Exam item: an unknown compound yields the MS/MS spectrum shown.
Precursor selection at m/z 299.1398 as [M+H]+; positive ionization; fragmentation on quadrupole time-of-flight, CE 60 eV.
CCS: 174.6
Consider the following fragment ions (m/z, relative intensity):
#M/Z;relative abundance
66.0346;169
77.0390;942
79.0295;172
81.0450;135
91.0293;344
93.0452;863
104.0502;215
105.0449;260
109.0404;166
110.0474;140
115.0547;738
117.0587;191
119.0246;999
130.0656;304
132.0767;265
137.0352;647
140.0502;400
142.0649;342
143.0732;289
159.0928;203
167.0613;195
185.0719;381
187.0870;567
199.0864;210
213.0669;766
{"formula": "C17H18N2O3", "smiles": "O=C(Nc1ccc(Oc2ccccc2)nc1)C1CCCOC1"}
